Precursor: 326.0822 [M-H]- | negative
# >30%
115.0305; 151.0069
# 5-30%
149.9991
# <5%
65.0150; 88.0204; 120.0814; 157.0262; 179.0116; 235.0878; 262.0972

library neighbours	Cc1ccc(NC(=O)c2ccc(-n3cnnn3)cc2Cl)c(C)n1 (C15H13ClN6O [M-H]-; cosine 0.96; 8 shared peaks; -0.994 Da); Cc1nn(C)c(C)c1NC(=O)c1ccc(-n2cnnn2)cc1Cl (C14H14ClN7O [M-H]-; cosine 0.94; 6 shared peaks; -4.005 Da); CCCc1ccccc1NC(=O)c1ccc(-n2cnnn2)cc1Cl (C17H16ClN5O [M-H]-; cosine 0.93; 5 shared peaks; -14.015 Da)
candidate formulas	C16H14ClN5O (+2.4 ppm), C11H19F2N3O2S2 (+2.4 ppm), C8H18ClN7O3S (+4.4 ppm), C13H20ClF2NO2S (+7.2 ppm); 68 CHNOPSFCl formulas within 10 ppm
formula	C16H14ClN5O
smiles	c1c(C)cc(NC(=O)c2ccc(-n3cnnn3)cc2Cl)cc1C
name	2-chloro-N-(3,5-dimethylphenyl)-4-(1H-1,2,3,4-tetrazol-1-yl)benzamide
instrument	Bruker timsTOF Pro 2
collision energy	40 eV
ccs	184.0
